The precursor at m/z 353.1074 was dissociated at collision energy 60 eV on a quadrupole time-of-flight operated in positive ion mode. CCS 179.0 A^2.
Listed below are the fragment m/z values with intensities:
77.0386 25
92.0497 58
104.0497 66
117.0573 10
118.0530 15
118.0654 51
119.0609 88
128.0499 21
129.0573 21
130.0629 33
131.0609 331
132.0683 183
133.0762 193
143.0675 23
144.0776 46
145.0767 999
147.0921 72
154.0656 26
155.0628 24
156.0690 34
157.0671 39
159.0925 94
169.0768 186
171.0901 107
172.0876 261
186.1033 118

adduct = [M+H]+
formula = C18H16N4O2S
smiles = Cc1cc(C)n(-c2ccccc2NS(=O)(=O)c2cccc(C#N)c2)n1
